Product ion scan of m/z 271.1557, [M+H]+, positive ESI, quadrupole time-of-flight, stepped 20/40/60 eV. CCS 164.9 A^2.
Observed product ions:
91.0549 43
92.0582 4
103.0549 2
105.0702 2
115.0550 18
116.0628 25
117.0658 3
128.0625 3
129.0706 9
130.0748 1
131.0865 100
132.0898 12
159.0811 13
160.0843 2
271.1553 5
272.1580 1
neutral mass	270.1481
precursor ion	C15H19N4O+
fragments	159.0811 C11H11O+; 131.0865 C10H11+; 129.0706 C10H9+; 128.0625 C10H8+; 116.0628 C9H8+; 115.0550 C9H7+; 91.0549 C7H7+
formula	C15H18N4O
rdbe	9
groups	amide, benzene ring
smiles	Cc1cccc(C2(C(=O)N(C)Cc3nnc[nH]3)CC2)c1
